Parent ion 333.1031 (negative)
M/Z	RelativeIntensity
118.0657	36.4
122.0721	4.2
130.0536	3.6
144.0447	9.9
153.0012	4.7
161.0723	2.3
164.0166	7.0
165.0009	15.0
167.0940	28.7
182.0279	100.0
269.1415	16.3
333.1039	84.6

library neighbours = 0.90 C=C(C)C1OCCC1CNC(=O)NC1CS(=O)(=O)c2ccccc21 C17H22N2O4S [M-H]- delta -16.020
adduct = [M-H]-
neutral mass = 334.1100
candidate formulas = C15H18N4O3S (+1.2 ppm), C12H25ClF2N2S2 (-3.6 ppm), C18H20FO3P (-9.1 ppm), C10H16F2N8OS (-9.6 ppm); 77 CHNOPSFCl formulas within 10 ppm
formula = C15H18N4O3S
fragments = 269.1415 C15H17N4O-, 182.0279 C8H8NO2S-, 167.0940 C7H11N4O-, 165.0009 C8H5O2S-, 118.0657 C8H8N-
neutral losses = O2S (sulfur dioxide) to 269.1415
smiles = Cc1c(CNC(=O)NC2CS(=O)(=O)c3ccccc32)cnn1C
instrument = Bruker timsTOF Pro 2
collision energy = 20 eV
ccs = 180.1
